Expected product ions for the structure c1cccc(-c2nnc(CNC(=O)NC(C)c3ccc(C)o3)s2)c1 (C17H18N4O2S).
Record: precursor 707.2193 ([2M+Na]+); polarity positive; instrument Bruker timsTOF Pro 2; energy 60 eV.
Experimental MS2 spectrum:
- dominant (over 30%): 257.047 [C10H10N4NaOS+]	365.104 [C17H18N4NaO2S+]
- intermediate (5 to 30%): 109.065 [C7H9O+]	214.041 [C9H9N3NaS+]
- minor (up to 5%): 148.074 [C7H11NNaO+]
